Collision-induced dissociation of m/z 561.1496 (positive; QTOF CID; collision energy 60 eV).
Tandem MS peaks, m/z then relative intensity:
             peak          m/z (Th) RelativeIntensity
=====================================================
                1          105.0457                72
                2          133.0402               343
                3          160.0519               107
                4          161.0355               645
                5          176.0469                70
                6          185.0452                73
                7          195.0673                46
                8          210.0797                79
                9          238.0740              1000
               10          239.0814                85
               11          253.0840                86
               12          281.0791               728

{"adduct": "[2M+H]+", "neutral_mass": "280.0709", "formula": "C13H8N6O2", "smiles": "O=c1[nH]c2cccc(-c3nc(-c4ccncn4)no3)c2[nH]1"}
